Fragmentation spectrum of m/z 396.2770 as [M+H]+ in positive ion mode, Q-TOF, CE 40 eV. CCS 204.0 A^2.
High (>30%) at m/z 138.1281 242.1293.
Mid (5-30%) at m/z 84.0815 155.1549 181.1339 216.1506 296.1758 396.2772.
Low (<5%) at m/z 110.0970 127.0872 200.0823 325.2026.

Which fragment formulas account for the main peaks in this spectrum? 242.1293 C14H16N3O+, 181.1339 C10H17N2O+, 138.1281 C9H16N+. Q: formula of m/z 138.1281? C9H16N+. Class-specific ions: 84.0815 = tetrahydropyridinium (piperidine type). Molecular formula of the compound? C23H33N5O. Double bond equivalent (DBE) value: 10. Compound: 1-[1-(cyclopropylmethyl)piperidin-4-yl]-3-[1-(2-methylphenyl)-5-(propan-2-yl)-1H-pyrazol-4-yl]urea. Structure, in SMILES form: c1(C)ccccc1-n1ncc(NC(=O)NC2CCN(CC3CC3)CC2)c1C(C)C.
